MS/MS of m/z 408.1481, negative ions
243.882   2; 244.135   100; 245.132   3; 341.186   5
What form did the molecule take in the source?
[M+HCOO]-
Which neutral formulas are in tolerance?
C19H25NO4S (-1.5 ppm), C12H22FN7O3S (+2.8 ppm), C18H28Cl2FNO (-9.1 ppm), C10H21F4N7OS (+9.5 ppm); 70 CHNOPSFCl formulas within 10 ppm
Anyone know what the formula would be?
C19H25NO4S
What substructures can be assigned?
amide; sulfone; benzene ring; furan
Identify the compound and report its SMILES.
C1(N(CCC)C(=O)Cc2coc3c(C)c(C)ccc23)CCS(=O)(=O)C1
Instrument:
Bruker timsTOF Pro 2
CE:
20/40/60 eV combined
CCS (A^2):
196.5
